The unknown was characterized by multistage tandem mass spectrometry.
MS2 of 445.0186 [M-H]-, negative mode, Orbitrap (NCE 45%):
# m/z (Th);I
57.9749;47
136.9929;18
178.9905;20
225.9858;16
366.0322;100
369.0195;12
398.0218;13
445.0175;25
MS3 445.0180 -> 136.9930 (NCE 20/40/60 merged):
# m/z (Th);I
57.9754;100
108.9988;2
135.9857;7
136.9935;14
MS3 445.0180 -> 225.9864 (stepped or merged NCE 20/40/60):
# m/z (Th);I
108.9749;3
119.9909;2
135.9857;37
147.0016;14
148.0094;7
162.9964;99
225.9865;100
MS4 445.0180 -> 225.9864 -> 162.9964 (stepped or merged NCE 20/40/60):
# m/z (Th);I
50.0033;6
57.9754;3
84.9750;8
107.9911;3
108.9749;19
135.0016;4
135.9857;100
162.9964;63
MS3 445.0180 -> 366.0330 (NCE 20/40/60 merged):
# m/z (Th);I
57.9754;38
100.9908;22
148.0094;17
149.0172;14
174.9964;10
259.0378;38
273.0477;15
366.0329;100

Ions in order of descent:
C19H14ClN4O3S2- -(CH3O2S)-> C18H11ClN4OS-
Molecular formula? C19H15ClN4O3S2. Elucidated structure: CS(=O)(=O)c1ccc2nc(NC(=O)c3cccc(Cn4cc(Cl)cn4)c3)sc2c1.
